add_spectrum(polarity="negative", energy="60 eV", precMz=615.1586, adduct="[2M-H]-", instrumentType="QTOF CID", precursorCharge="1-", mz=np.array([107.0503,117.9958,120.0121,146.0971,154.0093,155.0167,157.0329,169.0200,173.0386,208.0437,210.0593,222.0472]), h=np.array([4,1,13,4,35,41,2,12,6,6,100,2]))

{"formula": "C14H16N2O4S", "fragments": "210.0593 C10H12NO2S-, 155.0167 C7H7O2S-, 120.0121 C3H6NO2S-", "smiles": "C=CCN(CCC#N)S(=O)(=O)c1cccc(CC(=O)O)c1", "name": "2-{3-[(2-cyanoethyl)(prop-2-en-1-yl)sulfamoyl]phenyl}acetic acid"}
